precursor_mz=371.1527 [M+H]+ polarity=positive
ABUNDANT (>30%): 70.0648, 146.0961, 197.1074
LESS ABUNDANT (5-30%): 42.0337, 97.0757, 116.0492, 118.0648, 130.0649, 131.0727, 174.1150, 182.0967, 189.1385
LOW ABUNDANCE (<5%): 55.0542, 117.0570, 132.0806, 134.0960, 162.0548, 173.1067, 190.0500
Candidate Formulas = C16H20F2N4O4 (+0.4 ppm), C16H26ClF3N2S (-0.8 ppm), C12H19FN10OS (+1.7 ppm), C20H23N2O3P (+2.1 ppm), C19H22N4O2S (-2.5 ppm); 45 CHNOPSFCl formulas within 5 ppm
Formula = C19H22N4O2S
Fragments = 197.1074 C13H13N2+; 189.1385 C12H17N2+; 174.1150 C11H14N2+; 146.0961 C10H12N+; 131.0727 C9H9N+; 118.0648 C8H8N+; 97.0757 C5H9N2+; 70.0648 C4H8N+
Smiles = c1cccc2c1NC(CN1CCN(c3ccccc3C)CC1)=NS2(=O)=O
Instrument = Orbitrap ID-X
Collision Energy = NCE 60
